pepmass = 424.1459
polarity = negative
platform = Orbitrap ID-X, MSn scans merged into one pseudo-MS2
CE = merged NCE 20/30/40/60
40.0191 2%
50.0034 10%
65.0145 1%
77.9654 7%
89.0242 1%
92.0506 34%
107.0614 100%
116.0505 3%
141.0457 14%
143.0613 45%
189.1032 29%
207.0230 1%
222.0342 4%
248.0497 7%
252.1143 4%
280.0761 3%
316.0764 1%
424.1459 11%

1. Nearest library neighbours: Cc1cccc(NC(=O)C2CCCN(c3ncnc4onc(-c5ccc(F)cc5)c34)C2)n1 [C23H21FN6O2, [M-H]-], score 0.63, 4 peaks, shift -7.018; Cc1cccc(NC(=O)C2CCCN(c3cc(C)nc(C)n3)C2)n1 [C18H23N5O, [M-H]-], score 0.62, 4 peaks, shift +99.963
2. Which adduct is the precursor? [M-H]-
3. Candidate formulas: C21H23N5O3S (+2.4 ppm), C17H28FNO8S (+2.8 ppm), C17H29Cl2F4NO2 (+4.8 ppm); 89 CHNOPSFCl formulas within 5 ppm
4. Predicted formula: C21H23N5O3S
5. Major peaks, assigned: 143.0613 C9H7N2-; 107.0614 C6H7N2-; 92.0506 C6H6N-
6. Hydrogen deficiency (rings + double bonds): 13
7. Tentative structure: Cc1ccc(NC(=O)C2CCCN(S(=O)(=O)c3cnn(-c4ccccc4)c3)C2)nc1
